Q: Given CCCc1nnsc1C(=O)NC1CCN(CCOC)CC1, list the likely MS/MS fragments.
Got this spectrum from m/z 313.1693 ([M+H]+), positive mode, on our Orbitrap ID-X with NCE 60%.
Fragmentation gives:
m/e|intensity|label
55.054|81|C4H7+
56.049|42|C3H6N+
58.065|33|C3H8N+
59.049|100|C3H7O+
65.038|36|C5H5+
67.054|17|C5H7+
70.065|9|C4H8N+
82.065|28|C5H8N+
84.080|70|C5H10N+
84.974|15|
88.075|55|C4H10NO+
98.096|51|C6H12N+
99.026|32|
108.080|6|C7H10N+
110.096|50|C7H12N+
114.091|17|C6H12NO+
127.021|21|
140.107|10|C8H14NO+
142.122|71|C8H16NO+
153.102|15|C8H13N2O+
